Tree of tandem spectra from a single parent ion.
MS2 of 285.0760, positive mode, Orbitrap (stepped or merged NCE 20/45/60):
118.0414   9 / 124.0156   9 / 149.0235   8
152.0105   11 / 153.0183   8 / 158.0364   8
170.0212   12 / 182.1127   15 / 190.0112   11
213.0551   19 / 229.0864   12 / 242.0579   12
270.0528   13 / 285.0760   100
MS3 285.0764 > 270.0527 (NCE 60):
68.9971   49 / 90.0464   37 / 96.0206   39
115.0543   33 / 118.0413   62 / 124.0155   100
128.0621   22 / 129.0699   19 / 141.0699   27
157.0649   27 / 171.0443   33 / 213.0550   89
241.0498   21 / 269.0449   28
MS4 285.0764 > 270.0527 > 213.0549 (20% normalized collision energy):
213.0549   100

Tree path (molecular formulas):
C16H13O5+ -(CH3)-> C15H10O5+
ADDUCT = [M+H]+
FORMULA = C16H12O5
CLASS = Phenylpropanoids and polyketides > Isoflavonoids > O-methylated isoflavonoids
NP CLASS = Shikimates and Phenylpropanoids / Isoflavonoids / Isoflavones
SMILES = COc1ccc(-c2coc3cc(O)cc(O)c3c2=O)cc1
NAME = biochanin A
